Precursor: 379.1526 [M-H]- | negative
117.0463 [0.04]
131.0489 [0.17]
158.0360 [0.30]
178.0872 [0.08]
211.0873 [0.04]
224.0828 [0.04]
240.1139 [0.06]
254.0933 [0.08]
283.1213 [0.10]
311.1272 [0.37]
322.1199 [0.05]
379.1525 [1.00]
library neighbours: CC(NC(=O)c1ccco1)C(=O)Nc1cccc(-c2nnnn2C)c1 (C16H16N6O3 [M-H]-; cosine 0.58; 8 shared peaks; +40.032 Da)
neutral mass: 380.1597
formula: C19H20N6O3
fragments: 311.1272 C15H15N6O2-, 211.0873 C13H11N2O-, 178.0872 C10H12NO2-, 131.0489 C9H7O-
smiles: O=C(Nc1cccc(-c2nnnn2C)c1)C1CCCCN1C(=O)c1ccco1
instrument: Bruker timsTOF Pro 2
collision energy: 20/40/60 eV combined
ccs: 194.9
